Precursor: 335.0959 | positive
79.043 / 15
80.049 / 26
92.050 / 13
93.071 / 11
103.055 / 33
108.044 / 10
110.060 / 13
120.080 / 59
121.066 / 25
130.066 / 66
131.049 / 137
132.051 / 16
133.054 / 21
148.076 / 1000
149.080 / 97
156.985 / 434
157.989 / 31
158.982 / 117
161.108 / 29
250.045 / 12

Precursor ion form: [M+H]+. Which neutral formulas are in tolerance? C17H16ClFN2O2 (+0.6 ppm), C12H17Cl2FN6 (+3.1 ppm), C9H13F2N8O2P (+5.7 ppm), C12H22ClF2O4P (-7.8 ppm); 87 CHNOPSFCl formulas within 10 ppm. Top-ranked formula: C17H16ClFN2O2. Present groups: amide, benzene ring, pyridine, aryl fluoride, aryl chloride. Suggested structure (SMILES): CN(C(=O)c1ccc(Cl)cc1F)C1CCOC1c1cccnc1. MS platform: Bruker timsTOF Pro 2. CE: 40 eV. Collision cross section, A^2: 176.5.
